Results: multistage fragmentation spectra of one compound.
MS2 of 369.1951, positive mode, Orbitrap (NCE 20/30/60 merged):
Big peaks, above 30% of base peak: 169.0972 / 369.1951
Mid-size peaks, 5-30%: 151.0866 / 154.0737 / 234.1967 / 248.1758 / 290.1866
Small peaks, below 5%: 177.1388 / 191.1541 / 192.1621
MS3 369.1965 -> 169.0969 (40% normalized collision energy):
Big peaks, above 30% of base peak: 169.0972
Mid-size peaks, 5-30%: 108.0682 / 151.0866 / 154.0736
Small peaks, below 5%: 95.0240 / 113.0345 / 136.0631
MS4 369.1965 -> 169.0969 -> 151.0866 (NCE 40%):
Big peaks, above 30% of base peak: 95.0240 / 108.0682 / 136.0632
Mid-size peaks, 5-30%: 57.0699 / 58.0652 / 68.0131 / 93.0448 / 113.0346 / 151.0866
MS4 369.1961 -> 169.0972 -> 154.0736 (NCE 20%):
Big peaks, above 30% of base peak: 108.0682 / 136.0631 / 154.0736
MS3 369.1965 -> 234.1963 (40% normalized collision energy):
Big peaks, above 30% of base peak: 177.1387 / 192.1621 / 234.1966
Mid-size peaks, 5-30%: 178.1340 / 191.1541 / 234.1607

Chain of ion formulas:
C17H29N4O3S+ -(C3H5NO3S)-> C14H24N3+
1. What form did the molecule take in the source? [M+H]+
2. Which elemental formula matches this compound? C17H28N4O3S
3. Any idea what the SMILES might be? CN=S1(=O)CCC2(CC1)CN(C(=O)c1nc[nH]c1C(C)(C)C)CCO2
